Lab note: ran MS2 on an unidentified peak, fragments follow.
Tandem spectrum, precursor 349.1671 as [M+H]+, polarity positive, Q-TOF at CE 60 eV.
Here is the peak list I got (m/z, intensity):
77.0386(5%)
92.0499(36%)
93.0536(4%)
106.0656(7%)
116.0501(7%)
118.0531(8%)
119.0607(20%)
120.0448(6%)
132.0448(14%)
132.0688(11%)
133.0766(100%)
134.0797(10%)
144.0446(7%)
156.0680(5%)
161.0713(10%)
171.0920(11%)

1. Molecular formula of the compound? C20H20N4O2
2. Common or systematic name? 3-methyl-5-[(3-methyl-4-oxo-3,4-dihydroquinazolin-2-yl)methyl]-2,3,4,5-tetrahydro-1H-1,5-benzodiazepin-2-one
3. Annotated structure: CC1CN(Cc2nc3ccccc3c(=O)n2C)c2ccccc2NC1=O
